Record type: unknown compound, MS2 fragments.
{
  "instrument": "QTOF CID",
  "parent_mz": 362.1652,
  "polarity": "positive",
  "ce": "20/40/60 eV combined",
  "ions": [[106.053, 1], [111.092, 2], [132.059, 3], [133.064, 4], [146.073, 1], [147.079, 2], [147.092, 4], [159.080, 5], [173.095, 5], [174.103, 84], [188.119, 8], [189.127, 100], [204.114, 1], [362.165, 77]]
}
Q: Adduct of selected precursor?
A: [M+H]+
Q: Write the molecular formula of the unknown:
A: C17H23N5O2S
Q: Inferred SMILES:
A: CCCn1cnc(S(=O)(=O)Nc2ccc3[nH]c(C(C)(C)C)nc3c2)c1
